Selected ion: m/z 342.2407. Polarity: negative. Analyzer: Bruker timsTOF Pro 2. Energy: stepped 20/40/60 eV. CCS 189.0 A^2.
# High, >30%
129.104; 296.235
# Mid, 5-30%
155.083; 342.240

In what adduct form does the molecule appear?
[M+HCOO]-
Formula:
C16H31N3O2
Annotated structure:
CC(C)(C)C(NC(=O)NCC1CCCCCCC1)C(N)=O
